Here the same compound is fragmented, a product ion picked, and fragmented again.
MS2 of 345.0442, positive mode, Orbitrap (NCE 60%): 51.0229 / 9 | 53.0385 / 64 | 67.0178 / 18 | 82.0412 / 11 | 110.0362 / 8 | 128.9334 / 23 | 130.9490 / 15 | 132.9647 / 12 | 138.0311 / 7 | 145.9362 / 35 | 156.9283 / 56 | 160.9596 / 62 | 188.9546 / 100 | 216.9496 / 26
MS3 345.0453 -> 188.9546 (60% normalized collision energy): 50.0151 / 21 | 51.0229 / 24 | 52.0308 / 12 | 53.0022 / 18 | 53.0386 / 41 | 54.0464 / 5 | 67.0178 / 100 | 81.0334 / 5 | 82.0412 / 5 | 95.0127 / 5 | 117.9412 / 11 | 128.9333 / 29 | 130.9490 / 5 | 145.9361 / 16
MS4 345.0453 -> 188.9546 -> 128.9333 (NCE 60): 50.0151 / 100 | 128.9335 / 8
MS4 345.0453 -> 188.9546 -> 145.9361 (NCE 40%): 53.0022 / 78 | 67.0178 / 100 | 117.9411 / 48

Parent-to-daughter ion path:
C13H18BrN2O4+ -(C7H12N2O2)-> C6H6BrO2+ -(C2H4O2)-> C4H2Br+
C13H18BrN2O4+ -(C7H12N2O2)-> C6H6BrO2+ -(C2H3O)-> C4H3BrO+
1. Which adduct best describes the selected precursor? [M+H]+
2. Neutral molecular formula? C13H17BrN2O4
3. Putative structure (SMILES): COC(=O)c1cc(Br)oc1CN1CCN(C(C)=O)CC1
